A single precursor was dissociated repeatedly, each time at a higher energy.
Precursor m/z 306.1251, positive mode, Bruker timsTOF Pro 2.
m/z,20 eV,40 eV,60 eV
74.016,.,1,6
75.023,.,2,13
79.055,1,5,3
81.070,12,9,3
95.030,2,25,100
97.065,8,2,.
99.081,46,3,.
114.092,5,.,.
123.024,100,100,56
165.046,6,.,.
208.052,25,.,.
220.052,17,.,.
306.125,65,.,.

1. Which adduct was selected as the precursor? [M+H]+
2. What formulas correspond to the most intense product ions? 220.052 C10H7FN3O2+; 208.052 C9H7FN3O2+; 99.081 C6H11O+; 95.030 C6H4F+; 81.070 C6H9+; 75.023 C6H3+
3. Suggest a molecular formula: C15H16FN3O3
4. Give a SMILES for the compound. CC(NC(=O)c1noc(-c2ccc(F)cc2)n1)C1CCOC1
